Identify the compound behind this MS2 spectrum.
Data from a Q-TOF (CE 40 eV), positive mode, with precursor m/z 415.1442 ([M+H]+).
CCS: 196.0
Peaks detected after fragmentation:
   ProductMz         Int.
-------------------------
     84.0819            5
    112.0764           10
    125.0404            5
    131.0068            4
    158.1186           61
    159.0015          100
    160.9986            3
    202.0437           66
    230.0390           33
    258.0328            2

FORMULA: C19H24ClFN2O5
SMILES: CCOC(=O)C1CCCN(C(=O)CN(C)C(=O)COc2ccc(F)cc2Cl)C1
